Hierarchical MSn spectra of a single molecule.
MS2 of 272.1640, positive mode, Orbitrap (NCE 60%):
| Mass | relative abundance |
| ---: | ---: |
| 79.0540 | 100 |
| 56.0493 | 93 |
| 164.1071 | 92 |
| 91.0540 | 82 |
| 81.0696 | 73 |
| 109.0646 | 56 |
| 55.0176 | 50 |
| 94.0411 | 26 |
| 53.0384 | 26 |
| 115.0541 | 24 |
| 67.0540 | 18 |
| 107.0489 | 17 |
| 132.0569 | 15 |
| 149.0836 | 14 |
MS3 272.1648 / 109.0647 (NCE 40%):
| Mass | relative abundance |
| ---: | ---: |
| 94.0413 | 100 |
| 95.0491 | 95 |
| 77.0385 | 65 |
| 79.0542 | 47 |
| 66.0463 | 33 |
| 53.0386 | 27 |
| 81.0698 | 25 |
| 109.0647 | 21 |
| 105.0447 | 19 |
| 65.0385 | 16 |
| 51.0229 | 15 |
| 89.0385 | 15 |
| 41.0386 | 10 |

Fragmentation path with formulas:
C17H22NO2+, minus C10H13NO gives C7H9O+
{"adduct": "[M+H]+", "formula": "C17H21NO2", "smiles": "COc1ccc(C2(NC(=O)C3CC3C3CC3)CC2)cc1"}
